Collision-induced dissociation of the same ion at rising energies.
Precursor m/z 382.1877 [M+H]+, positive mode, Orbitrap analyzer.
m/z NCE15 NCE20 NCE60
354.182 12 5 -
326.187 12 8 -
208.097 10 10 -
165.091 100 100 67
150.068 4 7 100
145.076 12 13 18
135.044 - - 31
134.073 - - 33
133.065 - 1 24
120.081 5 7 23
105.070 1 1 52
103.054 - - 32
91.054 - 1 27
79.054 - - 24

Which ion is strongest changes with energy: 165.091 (C10H13O2+) at the low end, 150.068 (C9H10O2+) at the high end.
What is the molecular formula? C20H23N5O3. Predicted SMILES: COc1ccc(CCNC(=O)C(Cc2ccccc2)n2cnnn2)cc1OC.
